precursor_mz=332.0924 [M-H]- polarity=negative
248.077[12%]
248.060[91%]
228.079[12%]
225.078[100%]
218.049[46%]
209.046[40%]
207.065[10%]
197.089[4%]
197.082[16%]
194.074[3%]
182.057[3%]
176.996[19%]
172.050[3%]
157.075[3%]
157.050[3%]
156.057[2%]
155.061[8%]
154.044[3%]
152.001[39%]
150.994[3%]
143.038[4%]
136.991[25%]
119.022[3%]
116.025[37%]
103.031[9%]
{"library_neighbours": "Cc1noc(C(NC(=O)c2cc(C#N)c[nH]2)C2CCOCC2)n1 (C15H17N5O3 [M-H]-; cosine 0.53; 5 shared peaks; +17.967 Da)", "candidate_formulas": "C8H15F4N7OS (+0.6 ppm), C15H16ClN5O2 (+1.3 ppm), C20H15NO4 (-1.3 ppm), C15H24ClNOS2 (+2.7 ppm), C8H21ClFN7S2 (+7.3 ppm); 74 CHNOPSFCl formulas within 10 ppm", "formula": "C15H16ClN5O2", "fragments": "248.060 C12H11ClN3O-, 225.078 C12H9N4O-, 218.049 C11H9ClN3-, 209.046 C11H5N4O-, 152.001 C6H3ClN3-, 136.991 C6H2ClN2-, 116.025 C6H2N3-, 103.031 C6H3N2-", "smiles": "Cc1noc(C(Nc2ncc(C#N)cc2Cl)C2CCOCC2)n1", "instrument": "Bruker timsTOF Pro 2", "collision_energy": "40 eV", "ccs": "180.2"}
